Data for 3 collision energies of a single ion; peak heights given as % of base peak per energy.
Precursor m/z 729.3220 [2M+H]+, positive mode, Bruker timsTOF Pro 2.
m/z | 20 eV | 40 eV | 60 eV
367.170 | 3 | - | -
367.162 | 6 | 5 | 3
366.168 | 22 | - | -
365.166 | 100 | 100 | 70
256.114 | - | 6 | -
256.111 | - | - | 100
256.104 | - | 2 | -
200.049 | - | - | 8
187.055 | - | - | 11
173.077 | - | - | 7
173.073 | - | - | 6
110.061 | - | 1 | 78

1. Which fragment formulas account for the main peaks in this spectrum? 256.111 C11H18N3O2S+, 110.061 C6H8NO+
2. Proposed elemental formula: C17H24N4O3S
3. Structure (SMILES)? Cc1ccc(OC2CCN(S(=O)(=O)c3cn(CC(C)C)cn3)C2)cn1
